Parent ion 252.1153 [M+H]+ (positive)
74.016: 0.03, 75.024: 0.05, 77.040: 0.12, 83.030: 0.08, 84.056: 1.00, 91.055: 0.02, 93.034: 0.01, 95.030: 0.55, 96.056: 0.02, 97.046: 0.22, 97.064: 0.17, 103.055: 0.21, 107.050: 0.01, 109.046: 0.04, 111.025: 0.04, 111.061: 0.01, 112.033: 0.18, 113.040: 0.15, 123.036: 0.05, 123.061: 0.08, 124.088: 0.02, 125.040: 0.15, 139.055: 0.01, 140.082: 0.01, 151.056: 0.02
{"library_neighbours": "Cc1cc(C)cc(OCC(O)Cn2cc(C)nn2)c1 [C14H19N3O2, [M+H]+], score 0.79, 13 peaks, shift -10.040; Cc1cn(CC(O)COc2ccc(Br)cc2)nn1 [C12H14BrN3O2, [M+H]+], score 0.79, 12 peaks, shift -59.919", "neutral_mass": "251.1070", "formula": "C12H14FN3O2", "precursor_ion": "C12H15FN3O2+", "fragments": "113.040 C6H6FO+, 103.055 C8H7+, 97.046 C6H6F+, 95.030 C6H4F+, 84.056 C3H6N3+", "smiles": "Cc1cn(CC(O)COc2ccc(F)cc2)nn1", "instrument": "Bruker timsTOF Pro 2", "collision_energy": "40 eV"}
